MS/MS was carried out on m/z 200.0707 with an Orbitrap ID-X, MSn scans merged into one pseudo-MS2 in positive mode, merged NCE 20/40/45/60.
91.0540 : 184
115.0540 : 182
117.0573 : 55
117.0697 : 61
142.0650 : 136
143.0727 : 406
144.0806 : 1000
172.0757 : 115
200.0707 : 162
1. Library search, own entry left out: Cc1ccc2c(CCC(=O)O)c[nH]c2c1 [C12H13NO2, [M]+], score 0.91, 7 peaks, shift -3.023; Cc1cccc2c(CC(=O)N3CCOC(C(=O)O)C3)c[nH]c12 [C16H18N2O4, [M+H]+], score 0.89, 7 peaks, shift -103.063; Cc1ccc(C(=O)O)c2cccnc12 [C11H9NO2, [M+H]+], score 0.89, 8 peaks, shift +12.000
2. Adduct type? [M+H-H2O]+
3. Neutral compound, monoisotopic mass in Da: 217.0739
4. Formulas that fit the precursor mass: C12H11NO3 (+0.4 ppm), C10H13F2NS (+1.4 ppm), C7H14F3NOS (-3.8 ppm), C7H12ClN5O (+4.4 ppm), C9H12FNO4 (-4.8 ppm)
5. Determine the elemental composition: C12H11NO3
6. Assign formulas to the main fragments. 172.0757 C11H10NO+; 144.0806 C10H10N+; 143.0727 C10H9N+; 142.0650 C10H8N+
7. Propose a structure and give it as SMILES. Cc1cc(C)c2[nH]cc(C(=O)O)c(=O)c2c1
